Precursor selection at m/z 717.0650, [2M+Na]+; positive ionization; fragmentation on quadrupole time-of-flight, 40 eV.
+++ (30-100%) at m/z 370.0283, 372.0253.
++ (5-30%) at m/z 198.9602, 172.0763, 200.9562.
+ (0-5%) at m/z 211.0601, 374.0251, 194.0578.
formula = C17H14ClNO3S
smiles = Cc1oc(-c2ccccc2)nc1CS(=O)(=O)c1ccccc1Cl
